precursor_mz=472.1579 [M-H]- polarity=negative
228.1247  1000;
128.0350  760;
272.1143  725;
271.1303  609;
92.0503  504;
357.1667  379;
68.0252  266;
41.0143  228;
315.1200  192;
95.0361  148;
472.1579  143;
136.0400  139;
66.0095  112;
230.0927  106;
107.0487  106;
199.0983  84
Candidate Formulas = C16H28FN3O12 (-1.1 ppm), C20H23N7O7 (-1.5 ppm), C22H32ClNO6S (+2.7 ppm); 131 CHNOPSFCl formulas within 5 ppm
Formula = C20H23N7O7
Fragments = 357.1667 C17H21N6O3-; 128.0350 C5H6NO3-; 92.0503 C6H6N-
Np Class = Alkaloids / Pseudoalkaloids / pteridine alkaloids
Smiles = Nc1nc(=O)c2c([nH]1)NCC(CNc1ccc(C(=O)NC(CCC(=O)O)C(=O)O)cc1)N2C=O
Name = Calcium levofolinate
Reported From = Homo sapiens
Instrument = Orbitrap ID-X, MSn scans merged into one pseudo-MS2
Collision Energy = NCE 20/40/45/60 merged
